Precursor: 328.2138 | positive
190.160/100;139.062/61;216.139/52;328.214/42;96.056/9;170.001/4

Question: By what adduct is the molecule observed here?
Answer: [M+H]+
Question: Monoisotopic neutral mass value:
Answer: 327.2059
Question: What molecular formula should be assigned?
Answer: C18H25N5O
Question: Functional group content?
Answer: urea, benzene ring, piperidine
Question: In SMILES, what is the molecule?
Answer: CCc1ccc(C2CCCN(C(=O)NCc3ncn(C)n3)C2)cc1
Question: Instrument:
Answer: Bruker timsTOF Pro 2
Question: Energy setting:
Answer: 20 eV
Question: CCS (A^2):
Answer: 181.1
